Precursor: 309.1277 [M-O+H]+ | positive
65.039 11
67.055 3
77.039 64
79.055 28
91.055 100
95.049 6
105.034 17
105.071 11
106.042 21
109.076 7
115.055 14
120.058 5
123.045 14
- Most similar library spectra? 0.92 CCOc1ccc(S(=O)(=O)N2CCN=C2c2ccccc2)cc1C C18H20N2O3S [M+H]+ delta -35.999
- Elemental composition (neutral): C15H20N2O4S
- What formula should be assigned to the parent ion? C15H21N2O3S+
- Formula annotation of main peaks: 106.042 C7H6O+, 105.071 C8H9+, 105.034 C7H5O+, 95.049 C6H7O+, 91.055 C7H7+, 79.055 C6H7+, 77.039 C6H5+, 65.039 C5H5+
- Any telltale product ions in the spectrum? 77.039 = phenyl
- Double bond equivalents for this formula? 7
- Elucidated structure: NS(=O)(=O)c1cc(NC(=O)CC2CC3CCC2C3)ccc1O
- Which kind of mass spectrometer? Bruker timsTOF Pro 2
- Collision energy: 60 eV
- Collision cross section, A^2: 173.7
